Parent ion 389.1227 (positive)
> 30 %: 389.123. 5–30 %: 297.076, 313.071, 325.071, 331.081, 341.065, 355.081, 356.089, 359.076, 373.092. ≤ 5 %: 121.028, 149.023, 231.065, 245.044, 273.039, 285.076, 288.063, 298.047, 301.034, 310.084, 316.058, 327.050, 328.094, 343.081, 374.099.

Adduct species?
[M+H]+
Formula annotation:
C20H20O8
Which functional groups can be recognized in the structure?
phenol, methoxy, benzene ring
SMILES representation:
c1c(OC)c(OC)c(O)c2c(=O)c(OC)c(-c3ccc(OC)c(OC)c3)oc12
Proposed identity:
Artemetin
Taxa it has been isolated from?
Artemisia annua, Achillea collina, among others
Which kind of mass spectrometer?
Orbitrap ID-X, MSn scans merged into one pseudo-MS2
Energy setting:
NCE 20/40/45/60 merged
